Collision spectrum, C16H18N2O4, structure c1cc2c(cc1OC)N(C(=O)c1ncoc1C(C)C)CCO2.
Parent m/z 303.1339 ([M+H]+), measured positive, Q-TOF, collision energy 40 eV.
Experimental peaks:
TALL (> 30 %): 138.0555 | MEDIUM (5–30 %): 82.0651; 110.0604 | SHORT (≤ 5 %): 71.0491; 96.0083; 165.0788
Collision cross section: 163.2
